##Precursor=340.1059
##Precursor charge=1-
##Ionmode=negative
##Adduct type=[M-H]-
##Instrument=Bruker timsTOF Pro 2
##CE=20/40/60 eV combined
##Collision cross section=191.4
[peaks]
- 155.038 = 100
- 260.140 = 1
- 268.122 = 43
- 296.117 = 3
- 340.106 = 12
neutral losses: CO2 (carbon dioxide) to 296.117
formula: C15H20ClN3O4
smiles: CC(C)c1ncc(Cl)c(C(=O)N(CC(=O)O)C2CCOCC2)n1
name: 2-{1-[5-chloro-2-(propan-2-yl)pyrimidin-4-yl]-N-(oxan-4-yl)formamido}acetic acid
